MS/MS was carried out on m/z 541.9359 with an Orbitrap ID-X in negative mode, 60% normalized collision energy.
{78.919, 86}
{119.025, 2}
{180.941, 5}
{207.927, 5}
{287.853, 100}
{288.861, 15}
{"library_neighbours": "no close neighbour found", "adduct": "[M-H]-", "formula": "C22H15Br2N3O4", "class": "Benzene and substituted derivatives / Diphenylethers", "groups": "amide; phenol; benzene ring; aryl bromide", "smiles": "Oc1c(Br)cc(-c2noc(C(=O)NCc3ccc(Oc4ccccc4)cc3)n2)cc1Br"}
